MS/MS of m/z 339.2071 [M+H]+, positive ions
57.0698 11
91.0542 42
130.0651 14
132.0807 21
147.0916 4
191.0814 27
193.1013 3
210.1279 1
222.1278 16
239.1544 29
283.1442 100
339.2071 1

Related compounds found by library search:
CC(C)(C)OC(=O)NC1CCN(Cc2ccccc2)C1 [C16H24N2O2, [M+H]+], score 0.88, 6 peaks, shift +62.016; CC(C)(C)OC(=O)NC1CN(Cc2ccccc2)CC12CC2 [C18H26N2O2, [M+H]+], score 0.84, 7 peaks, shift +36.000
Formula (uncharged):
C21H26N2O2
Enter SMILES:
CC(C)(C)OC(=O)NCc1cccc2c1CN(Cc1ccccc1)C2
Instrument:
Orbitrap ID-X
CE:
NCE 30
